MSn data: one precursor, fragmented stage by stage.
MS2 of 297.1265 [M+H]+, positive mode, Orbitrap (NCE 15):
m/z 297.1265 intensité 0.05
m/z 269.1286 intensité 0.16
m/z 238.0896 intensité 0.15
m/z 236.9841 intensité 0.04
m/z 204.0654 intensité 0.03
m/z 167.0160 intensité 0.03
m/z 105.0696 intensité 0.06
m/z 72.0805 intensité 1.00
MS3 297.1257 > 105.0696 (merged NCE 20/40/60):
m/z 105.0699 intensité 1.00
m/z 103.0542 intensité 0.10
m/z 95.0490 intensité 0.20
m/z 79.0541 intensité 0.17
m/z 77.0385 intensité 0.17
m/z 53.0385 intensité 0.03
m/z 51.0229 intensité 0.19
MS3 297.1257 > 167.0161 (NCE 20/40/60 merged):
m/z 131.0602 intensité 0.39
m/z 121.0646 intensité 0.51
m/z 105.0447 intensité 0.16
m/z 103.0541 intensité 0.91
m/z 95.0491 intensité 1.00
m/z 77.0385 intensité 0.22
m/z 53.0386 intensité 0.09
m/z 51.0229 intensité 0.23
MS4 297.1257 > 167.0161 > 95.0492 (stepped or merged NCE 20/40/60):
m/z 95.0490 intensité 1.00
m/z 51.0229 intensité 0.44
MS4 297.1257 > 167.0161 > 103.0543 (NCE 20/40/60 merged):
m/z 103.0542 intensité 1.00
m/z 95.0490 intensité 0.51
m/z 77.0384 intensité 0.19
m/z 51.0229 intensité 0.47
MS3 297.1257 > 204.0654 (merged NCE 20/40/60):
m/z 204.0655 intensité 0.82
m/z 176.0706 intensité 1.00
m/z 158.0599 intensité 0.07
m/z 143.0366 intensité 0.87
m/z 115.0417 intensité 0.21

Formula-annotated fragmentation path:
C14H21N2O3S+ -(C6H12N2O3S)-> C8H9+
C14H21N2O3S+ -(C6H14N2O)-> C8H7O2S+ -(O2S)-> C8H7+
Predicted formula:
C14H20N2O3S
Give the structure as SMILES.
C=Cc1ccc(S(=O)(=O)N(CCC)CC(=O)NC)cc1
